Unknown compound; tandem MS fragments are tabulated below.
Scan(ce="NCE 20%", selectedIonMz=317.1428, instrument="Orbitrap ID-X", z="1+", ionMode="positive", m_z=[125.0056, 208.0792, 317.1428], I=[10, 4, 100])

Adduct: [M+H]+
Formula: C16H20N4OS
Smiles: Cc1csc(C(=O)N2CCC(Nc3cc(C)ncn3)CC2)c1
